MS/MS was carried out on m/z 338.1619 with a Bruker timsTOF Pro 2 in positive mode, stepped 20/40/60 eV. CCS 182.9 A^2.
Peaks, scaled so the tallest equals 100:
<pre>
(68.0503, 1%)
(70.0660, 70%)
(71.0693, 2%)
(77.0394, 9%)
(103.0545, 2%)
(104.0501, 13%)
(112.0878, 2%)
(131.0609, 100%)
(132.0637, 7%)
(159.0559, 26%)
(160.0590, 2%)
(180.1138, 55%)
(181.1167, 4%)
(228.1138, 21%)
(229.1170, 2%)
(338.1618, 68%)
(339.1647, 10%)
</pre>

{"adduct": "[M+H]+", "neutral_mass": "337.1539", "precursor_ion": "C18H20N5O2+", "fragments": "228.1138 C13H14N3O+, 180.1138 C9H14N3O+, 159.0559 C9H7N2O+, 131.0609 C8H7N2+, 70.0660 C4H8N+", "diagnostic_ions": "77.0394 = phenyl; 70.0660 = pyrrolinium (proline/pyrrolidine immonium)", "formula": "C18H19N5O2", "rdbe": "12", "groups": "amide; benzene ring; pyrrolidine; pyrazole", "smiles": "O=C(Cc1n[nH]c2ccccc12)N1CCCC1c1noc(C2CC2)n1"}
